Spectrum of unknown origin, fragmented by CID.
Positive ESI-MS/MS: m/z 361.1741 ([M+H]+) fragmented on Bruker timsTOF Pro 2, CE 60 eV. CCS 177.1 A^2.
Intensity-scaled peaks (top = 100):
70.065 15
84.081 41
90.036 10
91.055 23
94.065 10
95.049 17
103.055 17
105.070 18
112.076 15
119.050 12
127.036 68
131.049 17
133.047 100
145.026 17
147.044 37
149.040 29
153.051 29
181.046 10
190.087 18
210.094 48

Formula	C17H23F3N2O3
Smiles	FC(F)(F)c1ccccc1OCC(O)CN(C)C(=O)C1CCCC1N
Name	2-amino-N-{2-hydroxy-3-[2-(trifluoromethyl)phenoxy]propyl}-N-methylcyclopentane-1-carboxamide
